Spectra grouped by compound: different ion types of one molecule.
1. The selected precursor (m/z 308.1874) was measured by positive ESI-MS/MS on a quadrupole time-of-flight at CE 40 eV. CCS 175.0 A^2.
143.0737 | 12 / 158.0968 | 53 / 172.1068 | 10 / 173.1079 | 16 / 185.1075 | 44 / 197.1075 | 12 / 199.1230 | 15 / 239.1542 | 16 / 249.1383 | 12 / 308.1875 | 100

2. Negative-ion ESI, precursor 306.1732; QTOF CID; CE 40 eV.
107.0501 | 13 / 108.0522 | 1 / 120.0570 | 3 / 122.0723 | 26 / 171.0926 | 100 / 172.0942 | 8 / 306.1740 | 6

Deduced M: 307.1801 from 308.1874 as [M+H]+; 307.1805 from 306.1732 as [M-H]-.
{"formula": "C18H21N5", "fragments": "from the [M+H]+ precursor, 239.1542 C16H19N2+, 199.1230 C13H15N2+, 185.1075 C12H13N2+, 173.1079 C11H13N2+, 158.0968 C11H12N+", "smiles": "Cc1nc2ccccc2c(N2CCC(c3nnc[nH]3)CC2)c1C"}
